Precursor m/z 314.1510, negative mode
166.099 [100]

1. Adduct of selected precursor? [M-H]-
2. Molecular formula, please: C17H21N3O3
3. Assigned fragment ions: 166.099 C8H12N3O-
4. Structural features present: carboxylic acid; amide; benzene ring; pyrazole
5. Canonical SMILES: CCn1nc(C)c(C(=O)NCC(C(=O)O)c2ccccc2)c1C
6. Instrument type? Bruker timsTOF Pro 2
7. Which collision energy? 20 eV
8. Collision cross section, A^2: 192.6
